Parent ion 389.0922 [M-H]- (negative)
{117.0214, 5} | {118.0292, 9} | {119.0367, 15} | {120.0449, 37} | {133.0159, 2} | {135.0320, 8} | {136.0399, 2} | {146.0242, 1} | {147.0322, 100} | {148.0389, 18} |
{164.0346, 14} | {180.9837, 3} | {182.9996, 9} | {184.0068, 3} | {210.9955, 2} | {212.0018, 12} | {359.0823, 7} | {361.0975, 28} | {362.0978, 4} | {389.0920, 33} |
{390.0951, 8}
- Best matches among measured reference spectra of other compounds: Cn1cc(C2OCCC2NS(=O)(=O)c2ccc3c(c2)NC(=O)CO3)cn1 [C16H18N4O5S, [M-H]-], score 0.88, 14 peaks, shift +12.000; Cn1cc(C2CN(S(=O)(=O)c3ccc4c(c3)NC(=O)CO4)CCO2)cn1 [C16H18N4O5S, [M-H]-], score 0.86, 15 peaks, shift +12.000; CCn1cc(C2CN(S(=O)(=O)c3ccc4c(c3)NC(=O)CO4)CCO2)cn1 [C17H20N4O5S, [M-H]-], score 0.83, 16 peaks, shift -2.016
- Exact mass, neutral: 390.0998
- Chemical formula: C17H18N4O5S
- Top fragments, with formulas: 361.0975 C16H17N4O4S-; 359.0823 C16H15N4O4S-; 212.0018 C8H6NO4S-; 120.0449 C7H6NO-; 118.0292 C7H4NO-
- Rings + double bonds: 11
- Functional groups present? lactam, sulfonamide, benzene ring, pyrimidine
- Elucidated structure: CCn1cnc2c(c1=O)CCN(S(=O)(=O)c1ccc3c(c1)NC(=O)CO3)C2
- Which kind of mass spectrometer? Bruker timsTOF Pro 2
- Which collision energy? 40 eV
- Collision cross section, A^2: 176.6
